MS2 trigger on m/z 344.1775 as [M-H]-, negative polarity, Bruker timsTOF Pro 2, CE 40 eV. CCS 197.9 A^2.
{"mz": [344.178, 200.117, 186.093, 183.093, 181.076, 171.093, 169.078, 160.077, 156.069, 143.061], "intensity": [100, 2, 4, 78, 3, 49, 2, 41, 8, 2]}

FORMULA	C22H23N3O
SMILES	C(=O)(c1ccc2c(c1)CCC2)N1CCC(c2nc3ccccc3[nH]2)CC1
